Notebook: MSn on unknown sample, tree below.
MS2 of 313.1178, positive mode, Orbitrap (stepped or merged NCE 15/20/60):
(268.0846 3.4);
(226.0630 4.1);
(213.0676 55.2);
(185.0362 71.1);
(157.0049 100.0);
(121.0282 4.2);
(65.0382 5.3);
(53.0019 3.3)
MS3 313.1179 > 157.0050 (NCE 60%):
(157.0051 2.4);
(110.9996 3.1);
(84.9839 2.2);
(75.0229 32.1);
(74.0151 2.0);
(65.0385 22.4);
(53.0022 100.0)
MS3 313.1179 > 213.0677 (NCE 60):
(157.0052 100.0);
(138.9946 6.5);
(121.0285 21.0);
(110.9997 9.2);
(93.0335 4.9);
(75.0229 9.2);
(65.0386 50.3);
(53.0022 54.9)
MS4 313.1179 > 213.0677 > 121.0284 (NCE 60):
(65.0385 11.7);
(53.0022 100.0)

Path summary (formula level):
C12H18ClN6O2+ -(CH4N6)-> C11H14ClO2+
Question: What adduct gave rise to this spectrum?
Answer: [M+H]+
Question: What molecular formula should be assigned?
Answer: C12H17ClN6O2
Question: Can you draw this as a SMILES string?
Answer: CCOc1cc(CNn2nnnc2N)cc(Cl)c1OCC
